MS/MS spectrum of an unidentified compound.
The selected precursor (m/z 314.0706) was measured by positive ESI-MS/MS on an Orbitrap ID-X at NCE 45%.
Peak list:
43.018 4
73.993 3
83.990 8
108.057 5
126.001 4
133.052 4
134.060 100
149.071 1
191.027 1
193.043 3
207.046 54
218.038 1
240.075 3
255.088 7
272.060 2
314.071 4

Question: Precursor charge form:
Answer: [M+H]+
Question: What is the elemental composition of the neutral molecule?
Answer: C14H11N5O2S
Question: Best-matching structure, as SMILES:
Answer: COc1ccc(-c2nnc3sc(-c4cnoc4C)nn23)cc1
